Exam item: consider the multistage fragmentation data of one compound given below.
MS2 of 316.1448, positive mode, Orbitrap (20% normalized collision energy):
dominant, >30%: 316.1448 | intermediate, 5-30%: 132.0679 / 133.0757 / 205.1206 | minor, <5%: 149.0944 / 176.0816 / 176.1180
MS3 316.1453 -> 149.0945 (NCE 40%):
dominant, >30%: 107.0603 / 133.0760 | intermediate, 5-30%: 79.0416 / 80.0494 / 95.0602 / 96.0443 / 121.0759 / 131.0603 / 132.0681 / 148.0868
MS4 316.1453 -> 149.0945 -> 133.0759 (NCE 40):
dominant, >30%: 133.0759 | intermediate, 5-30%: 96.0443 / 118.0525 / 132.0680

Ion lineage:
C17H19FN3O2+ -(C9H8FO2)-> C8H11N3+ -(H2N)-> C8H9N2+
What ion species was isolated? [M+H]+. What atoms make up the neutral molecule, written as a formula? C17H18FN3O2. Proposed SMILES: CC(Oc1ccccc1F)C(=O)NC1CN(c2ccccn2)C1.
